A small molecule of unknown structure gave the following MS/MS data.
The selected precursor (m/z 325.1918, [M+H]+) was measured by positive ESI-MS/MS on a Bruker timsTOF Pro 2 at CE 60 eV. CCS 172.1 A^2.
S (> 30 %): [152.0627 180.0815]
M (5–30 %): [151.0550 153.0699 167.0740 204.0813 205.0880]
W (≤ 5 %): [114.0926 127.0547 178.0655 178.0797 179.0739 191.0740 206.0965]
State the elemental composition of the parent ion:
C20H25N2O2+
Which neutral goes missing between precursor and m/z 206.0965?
C5H13NO2
What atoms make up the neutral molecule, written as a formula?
C20H24N2O2
Enter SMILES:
CN(CC(O)Cn1c2ccccc2c2ccccc21)C1CC(O)C1
Compound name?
3-{[3-(9H-carbazol-9-yl)-2-hydroxypropyl](methyl)amino}cyclobutan-1-ol
